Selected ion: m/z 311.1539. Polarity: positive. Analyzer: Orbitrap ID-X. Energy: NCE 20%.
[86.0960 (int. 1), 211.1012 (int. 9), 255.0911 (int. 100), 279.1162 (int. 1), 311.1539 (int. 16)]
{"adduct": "[M+H]+", "formula": "C14H22N4O2S", "precursor_ion": "C14H23N4O2S+", "fragments": "255.0911 C10H15N4O2S+, 211.1012 C9H15N4S+", "neutral_losses": "C4H8 (butene) to 255.0911; C5H8O2 (a Boc group, as isobutene + CO2) to 211.1012", "smiles": "CSc1nccc(N2CCN(C(=O)OC(C)(C)C)CC2)n1"}
